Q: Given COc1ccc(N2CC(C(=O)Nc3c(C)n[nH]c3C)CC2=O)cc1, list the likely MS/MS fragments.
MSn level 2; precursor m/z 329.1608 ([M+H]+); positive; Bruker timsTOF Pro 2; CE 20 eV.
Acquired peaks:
mz Int. annotation
112.0870 0.04 C5H10N3+
136.0763 1.00 C8H10NO+
166.0983 0.14 C8H12N3O+
194.0930 0.64 C9H12N3O2+
218.0830 0.02 C12H12NO3+
329.1610 0.43 C17H21N4O3+
Collision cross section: 183.8
